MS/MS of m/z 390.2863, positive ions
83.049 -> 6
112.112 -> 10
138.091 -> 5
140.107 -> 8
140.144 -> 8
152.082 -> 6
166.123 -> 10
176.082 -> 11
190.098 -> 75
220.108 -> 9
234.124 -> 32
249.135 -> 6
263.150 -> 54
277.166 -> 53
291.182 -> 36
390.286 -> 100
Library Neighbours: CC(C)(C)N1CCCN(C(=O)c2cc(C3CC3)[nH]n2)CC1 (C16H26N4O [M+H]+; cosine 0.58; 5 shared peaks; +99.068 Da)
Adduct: [M+H]+
Formula: C21H35N5O2
Fragments: 291.182 C15H23N4O2+; 277.166 C14H21N4O2+; 263.150 C13H19N4O2+; 234.124 C12H16N3O2+; 190.098 C10H12N3O+; 176.082 C9H10N3O+; 166.123 C10H16NO+; 112.112 C7H14N+
Name: 2-[1-(2-METHOXYPYRIMIDIN-4-YL)PIPERIDIN-4-YL]-N-[3-(4-METHYLPIPERIDIN-1-YL)PROPYL]ACETAMIDE
Smiles: COc1nccc(N2CCC(CC(=O)NCCCN3CCC(C)CC3)CC2)n1
Instrument: Orbitrap ID-X, MSn scans merged into one pseudo-MS2
Collision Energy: stepped or merged NCE 20/30/40/60
